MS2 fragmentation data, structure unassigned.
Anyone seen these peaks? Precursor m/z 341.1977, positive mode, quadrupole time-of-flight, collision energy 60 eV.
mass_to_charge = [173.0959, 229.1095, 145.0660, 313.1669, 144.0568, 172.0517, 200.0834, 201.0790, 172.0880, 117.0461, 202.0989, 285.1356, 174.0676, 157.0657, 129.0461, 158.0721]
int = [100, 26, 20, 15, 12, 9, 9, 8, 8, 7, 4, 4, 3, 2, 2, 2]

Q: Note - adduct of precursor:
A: [M+H]+
Q: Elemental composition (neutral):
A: C19H24N4O2
Q: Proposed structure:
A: CCNc1ncnc2cc(C(=O)N3CCOCC4(CCC4)C3)ccc12
Q: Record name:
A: N-ethyl-7-{6-oxa-9-azaspiro[3.6]decane-9-carbonyl}quinazolin-4-amine
